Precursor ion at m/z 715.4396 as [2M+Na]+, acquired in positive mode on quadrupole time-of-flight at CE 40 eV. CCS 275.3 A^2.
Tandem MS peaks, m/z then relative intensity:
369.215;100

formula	C20H30N2O3
fragments	369.215 C20H30N2NaO3+
